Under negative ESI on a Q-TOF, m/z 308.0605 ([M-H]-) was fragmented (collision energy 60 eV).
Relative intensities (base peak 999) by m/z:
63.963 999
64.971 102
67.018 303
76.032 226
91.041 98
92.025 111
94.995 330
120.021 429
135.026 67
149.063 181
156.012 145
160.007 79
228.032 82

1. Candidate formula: C14H15NO5S
2. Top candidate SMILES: CCOC(=O)c1cccc(S(=O)(=O)NCc2ccco2)c1
